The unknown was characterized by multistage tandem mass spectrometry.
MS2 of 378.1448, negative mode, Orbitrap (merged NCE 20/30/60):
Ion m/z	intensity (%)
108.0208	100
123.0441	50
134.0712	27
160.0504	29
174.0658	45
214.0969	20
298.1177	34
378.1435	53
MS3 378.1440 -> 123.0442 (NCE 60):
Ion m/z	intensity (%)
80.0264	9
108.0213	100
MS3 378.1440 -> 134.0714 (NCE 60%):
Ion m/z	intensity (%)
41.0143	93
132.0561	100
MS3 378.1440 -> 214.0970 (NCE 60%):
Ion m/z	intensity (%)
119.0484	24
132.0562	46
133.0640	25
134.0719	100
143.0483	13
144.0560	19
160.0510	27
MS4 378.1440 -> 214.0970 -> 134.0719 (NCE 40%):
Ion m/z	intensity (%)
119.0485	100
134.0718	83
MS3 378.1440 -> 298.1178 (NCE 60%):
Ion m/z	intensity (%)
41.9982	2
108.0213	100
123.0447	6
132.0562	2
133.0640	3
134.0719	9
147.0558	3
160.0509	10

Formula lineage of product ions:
C21H20N3O4- -(C14H13N3O2)-> C7H7O2-
C21H20N3O4- -(C14H12O4)-> C7H8N3-
C21H20N3O4- -(C9H8O3)-> C12H12N3O- -(C5H4O)-> C7H8N3-
C21H20N3O4- -(C5H4O)-> C16H16N3O3-
Adduct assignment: [M-H]-
Give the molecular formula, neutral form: C21H21N3O4
Name: N-[3-cyano-1-(2-furylmethyl)-4,5-dimethyl-1H-pyrrol-2-yl]-2-(2-methoxyphenoxy)acetamide
Tentative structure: COc1ccccc1OCC(=O)Nc1c(C#N)c(C)c(C)n1Cc1ccco1
